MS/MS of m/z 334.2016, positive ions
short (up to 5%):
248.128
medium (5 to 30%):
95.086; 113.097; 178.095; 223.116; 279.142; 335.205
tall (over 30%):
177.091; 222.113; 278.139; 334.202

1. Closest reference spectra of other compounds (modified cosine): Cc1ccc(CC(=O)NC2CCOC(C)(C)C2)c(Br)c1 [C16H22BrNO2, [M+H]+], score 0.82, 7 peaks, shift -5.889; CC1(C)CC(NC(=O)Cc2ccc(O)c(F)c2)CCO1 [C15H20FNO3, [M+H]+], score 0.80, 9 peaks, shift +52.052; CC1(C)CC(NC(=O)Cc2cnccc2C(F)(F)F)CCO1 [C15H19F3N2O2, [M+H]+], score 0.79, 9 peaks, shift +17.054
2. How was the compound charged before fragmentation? [M+H]+
3. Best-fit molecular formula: C19H27NO4
4. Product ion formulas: 278.139 C15H20NO4+; 248.128 C14H18NO3+; 222.113 C12H16NO3+; 177.091 C11H13O2+; 113.097 C7H13O+; 95.086 C7H11+
5. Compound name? 2-(2,3-dihydro-1,4-benzodioxin-6-yl)-N-(2,2-dimethyloxan-4-yl)-2-methylpropanamide
6. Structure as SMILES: CC1(C)CC(NC(=O)C(C)(C)c2ccc3c(c2)OCCO3)CCO1
7. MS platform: Bruker timsTOF Pro 2
8. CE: 20 eV
9. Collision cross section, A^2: 182.0
